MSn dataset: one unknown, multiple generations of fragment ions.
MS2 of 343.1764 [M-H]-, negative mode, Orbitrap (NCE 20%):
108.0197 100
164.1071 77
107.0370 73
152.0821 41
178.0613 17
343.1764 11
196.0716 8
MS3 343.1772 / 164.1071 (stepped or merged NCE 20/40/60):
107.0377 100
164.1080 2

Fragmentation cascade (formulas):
C18H23N4O3-, minus C8H9N3O2 gives C10H14NO-
formula: C18H24N4O3
smiles: CCCCOc1ccc(NC(=O)Nc2cnn(C3CCOC3)c2)cc1
